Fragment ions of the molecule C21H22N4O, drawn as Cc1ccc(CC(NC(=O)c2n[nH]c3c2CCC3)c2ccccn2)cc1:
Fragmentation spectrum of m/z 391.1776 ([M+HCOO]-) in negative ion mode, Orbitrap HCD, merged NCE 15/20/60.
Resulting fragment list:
345.1707|100 (C21H21N4O-)
150.0670|11 (C7H8N3O-)
44.9977|28
